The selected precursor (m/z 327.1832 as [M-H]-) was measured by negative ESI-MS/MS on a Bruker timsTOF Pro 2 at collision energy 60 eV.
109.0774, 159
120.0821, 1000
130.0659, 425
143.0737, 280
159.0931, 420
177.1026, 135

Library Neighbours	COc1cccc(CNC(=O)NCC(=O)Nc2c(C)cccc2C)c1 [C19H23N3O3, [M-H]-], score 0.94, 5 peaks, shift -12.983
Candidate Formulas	C13H27F3N4S (-1.1 ppm), C18H24N4O2 (+1.7 ppm), C11H21FN10O (+6.4 ppm), C12H29ClN4O4 (+8.4 ppm); 30 CHNOPSFCl formulas within 10 ppm
Formula	C18H24N4O2
Fragments	159.0931 C10H11N2-; 130.0659 C9H8N-; 120.0821 C8H10N-
Smiles	Cc1cccc(C)c1NC(=O)CNC(=O)Cn1ccnc1C(C)C
Name	N-{[(2,6-dimethylphenyl)carbamoyl]methyl}-2-[2-(propan-2-yl)-1H-imidazol-1-yl]acetamide
